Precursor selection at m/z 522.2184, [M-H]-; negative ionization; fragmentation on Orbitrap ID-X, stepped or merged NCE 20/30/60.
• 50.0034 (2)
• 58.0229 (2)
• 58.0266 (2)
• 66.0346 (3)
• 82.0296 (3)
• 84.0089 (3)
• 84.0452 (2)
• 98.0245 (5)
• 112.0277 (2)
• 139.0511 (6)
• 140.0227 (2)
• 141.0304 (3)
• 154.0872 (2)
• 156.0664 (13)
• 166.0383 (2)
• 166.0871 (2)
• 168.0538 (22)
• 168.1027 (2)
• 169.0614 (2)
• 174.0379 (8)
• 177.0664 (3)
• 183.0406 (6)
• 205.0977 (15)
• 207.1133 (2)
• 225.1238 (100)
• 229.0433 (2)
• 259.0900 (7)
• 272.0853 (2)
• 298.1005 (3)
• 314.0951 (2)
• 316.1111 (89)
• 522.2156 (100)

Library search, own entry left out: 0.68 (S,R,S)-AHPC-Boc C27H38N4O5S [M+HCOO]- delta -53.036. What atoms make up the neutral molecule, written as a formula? C27H33N5O4S. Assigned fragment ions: 316.1111 C16H18N3O2S-; 259.0900 C14H15N2OS-; 225.1238 C11H17N2O3-; 205.0977 C11H13N2O2-; 174.0379 C10H8NS-; 156.0664 C7H10NO3-; 139.0511 C6H7N2O2-; 98.0245 C4H4NO2-. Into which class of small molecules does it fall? Organic acids and derivatives > Carboxylic acids and derivatives > Amino acids, peptides, and analogues. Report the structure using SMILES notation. C(C)(C)(C)C(NC(=O)C1(C#N)CC1)C(=O)N1CC(O)CC1C(=O)NCc1ccc(-c2scnc2C)cc1.
